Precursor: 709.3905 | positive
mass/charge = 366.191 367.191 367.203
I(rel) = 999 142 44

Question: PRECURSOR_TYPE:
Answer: [2M+Na]+
Question: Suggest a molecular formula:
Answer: C18H25N5O2
Question: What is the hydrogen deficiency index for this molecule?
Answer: 9
Question: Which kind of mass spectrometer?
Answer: Bruker timsTOF Pro 2
Question: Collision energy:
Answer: 20 eV
Question: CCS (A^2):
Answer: 267.1
